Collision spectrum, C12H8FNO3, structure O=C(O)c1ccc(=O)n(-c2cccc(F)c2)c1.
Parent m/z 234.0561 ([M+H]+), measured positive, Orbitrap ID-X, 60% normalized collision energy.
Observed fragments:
strong (>30%): 140.0341 [C6H6NO3+] 78.0336 [C5H4N+] 113.0395 133.0446 51.0228 122.0399
medium (5-30%): 188.0505 [C11H7FNO+] 160.0555 [C10H7FN+] 75.0227 [C6H3+] 95.0125 112.0391 [C5H6NO2+]
